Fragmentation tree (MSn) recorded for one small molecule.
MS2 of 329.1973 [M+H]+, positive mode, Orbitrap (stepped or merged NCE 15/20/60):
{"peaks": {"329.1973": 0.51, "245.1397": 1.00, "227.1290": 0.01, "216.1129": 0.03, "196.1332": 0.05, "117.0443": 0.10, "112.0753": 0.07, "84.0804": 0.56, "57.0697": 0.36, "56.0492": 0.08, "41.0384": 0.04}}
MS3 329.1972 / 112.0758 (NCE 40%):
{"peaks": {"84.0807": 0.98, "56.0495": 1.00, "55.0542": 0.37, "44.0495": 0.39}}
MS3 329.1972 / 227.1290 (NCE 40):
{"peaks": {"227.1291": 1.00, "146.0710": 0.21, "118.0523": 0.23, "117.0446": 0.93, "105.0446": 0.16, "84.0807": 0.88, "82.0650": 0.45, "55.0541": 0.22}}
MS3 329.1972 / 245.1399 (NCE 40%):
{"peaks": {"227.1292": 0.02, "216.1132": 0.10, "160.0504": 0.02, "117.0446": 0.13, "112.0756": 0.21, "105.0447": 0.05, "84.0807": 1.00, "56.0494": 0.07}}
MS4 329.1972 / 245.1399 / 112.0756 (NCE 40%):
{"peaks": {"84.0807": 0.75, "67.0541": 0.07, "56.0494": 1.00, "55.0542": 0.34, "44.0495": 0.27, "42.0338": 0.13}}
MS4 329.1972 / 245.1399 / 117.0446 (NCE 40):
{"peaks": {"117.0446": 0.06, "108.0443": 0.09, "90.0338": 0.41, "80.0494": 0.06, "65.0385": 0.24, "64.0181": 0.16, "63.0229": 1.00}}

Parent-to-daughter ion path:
C18H25N4O2+, minus C12H15N3O gives C6H10NO+
C18H25N4O2+, minus C5H10O2 gives C13H15N4+
C18H25N4O2+, minus C5H8O gives C13H17N4O+, minus C7H7N3 gives C6H10NO+
C18H25N4O2+, minus C5H8O gives C13H17N4O+, minus C6H12N2O gives C7H5N2+
1. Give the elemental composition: C18H24N4O2
2. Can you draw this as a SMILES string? CC(CC)C(=O)N1CCCC(C(=O)NCc2ccnc(C#N)c2)C1
